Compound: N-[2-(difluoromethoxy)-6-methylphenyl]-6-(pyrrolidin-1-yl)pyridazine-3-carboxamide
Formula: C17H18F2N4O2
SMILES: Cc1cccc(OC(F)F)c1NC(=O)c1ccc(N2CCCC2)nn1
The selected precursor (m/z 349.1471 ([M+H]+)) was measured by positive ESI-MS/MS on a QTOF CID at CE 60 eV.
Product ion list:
#MZ|norm. int. %|Ion
104.0501|100|
77.0395|86|
120.0814|83|
154.0419|57|
78.0358|48|
158.0607|45|
148.0792|29|
79.0300|23|
91.0549|23|
134.0606|21|C8H8NO+
107.0492|21|C7H7O+
81.0458|19|
95.0609|18|
92.0508|17|
196.0887|16|
132.0455|16|
Ion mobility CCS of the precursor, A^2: 185.5
